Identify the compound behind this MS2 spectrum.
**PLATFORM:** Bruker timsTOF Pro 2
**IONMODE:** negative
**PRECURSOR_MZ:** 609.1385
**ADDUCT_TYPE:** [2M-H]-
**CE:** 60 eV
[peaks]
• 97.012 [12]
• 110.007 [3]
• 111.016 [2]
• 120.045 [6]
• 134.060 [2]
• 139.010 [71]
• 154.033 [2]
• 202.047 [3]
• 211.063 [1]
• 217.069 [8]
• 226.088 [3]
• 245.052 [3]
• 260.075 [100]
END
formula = C15H15NO4S
smiles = COc1ccc(C(NC(=O)Cc2ccsc2)C(=O)O)cc1
